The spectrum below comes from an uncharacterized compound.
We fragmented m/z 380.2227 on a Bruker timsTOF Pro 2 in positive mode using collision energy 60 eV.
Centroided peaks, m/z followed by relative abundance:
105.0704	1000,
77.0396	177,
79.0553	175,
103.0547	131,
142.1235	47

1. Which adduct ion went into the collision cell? [M+H]+
2. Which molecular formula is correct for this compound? C24H29NO3
3. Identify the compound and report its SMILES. Cc1cccc(COc2cccc(CC(=O)N3CCC4(CCCOC4)C3)c2)c1
